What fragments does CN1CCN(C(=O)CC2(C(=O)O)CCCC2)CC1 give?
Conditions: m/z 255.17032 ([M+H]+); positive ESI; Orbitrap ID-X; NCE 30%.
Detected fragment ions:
# m/z	intensidad	asignación
67.05401	8	C5H7+
81.06967	7	C6H9+
99.09141	3	C5H11N2+
101.10704	92	C5H13N2+
109.06456	6	C7H9O+
127.07512	15	C7H11O2+
127.08635	15	C6H11N2O+
166.12259	7	C10H16NO+
209.16489	54	C12H21N2O+
237.15988	100	C13H21N2O2+
